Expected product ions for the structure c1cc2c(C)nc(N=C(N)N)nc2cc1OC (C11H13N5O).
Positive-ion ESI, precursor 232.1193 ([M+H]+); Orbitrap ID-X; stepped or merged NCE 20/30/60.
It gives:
STRONG, > 30 % at m/z 173.0709 [C10H9N2O+] 191.0814 215.0928 [C11H11N4O+] 232.1194 [C11H14N5O+].
MEDIUM, 5–30 % at m/z 146.0599 147.0790 158.0473 [C9H6N2O+] 190.0975.
WEAK, ≤ 5 % at m/z 130.0525 [C8H6N2+] 175.0740.
